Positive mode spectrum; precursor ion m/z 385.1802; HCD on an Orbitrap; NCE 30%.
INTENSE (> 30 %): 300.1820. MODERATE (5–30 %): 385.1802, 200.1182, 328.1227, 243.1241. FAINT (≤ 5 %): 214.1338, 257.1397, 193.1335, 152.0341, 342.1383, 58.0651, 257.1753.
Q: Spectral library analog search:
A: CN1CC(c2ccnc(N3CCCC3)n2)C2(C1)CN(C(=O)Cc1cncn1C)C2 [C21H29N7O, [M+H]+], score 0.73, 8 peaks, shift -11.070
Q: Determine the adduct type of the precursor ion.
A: [M+H]+
Q: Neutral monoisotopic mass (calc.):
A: 384.1732
Q: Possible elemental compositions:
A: C19H24N6OS (-0.8 ppm), C13H27Cl2FN8 (+2.5 ppm), C18H28N2O5S (+2.7 ppm), C14H19F3N10 (-4.4 ppm); 46 CHNOPSFCl formulas within 5 ppm
Q: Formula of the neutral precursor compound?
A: C19H24N6OS
Q: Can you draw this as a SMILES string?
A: CN1CC(c2ccnc(N3CCCC3)n2)C2(C1)CN(C(=O)c1nccs1)C2
